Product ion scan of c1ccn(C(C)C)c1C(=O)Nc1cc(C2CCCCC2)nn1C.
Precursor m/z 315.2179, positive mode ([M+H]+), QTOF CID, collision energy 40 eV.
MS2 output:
over 30%: 94.029 136.076 206.130 | 5 to 30%: 124.051 | up to 5%: 83.086 180.150
